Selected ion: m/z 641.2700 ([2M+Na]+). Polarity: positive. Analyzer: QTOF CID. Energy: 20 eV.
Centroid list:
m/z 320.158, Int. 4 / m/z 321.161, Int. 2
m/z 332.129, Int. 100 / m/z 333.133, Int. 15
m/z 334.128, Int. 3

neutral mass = 309.1399
formula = C16H23NO3S
rdbe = 6
